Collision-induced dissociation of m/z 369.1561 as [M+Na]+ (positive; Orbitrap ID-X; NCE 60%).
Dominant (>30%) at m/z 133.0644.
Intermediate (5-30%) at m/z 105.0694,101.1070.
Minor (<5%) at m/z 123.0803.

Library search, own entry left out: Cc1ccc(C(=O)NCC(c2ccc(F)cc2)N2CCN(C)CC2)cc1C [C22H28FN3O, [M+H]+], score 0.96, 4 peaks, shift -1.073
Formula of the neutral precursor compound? C22H22N2O2
Propose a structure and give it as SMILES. C(C)(C)C(=O)Nc1cccc(NC(=O)Cc2cccc3ccccc23)c1
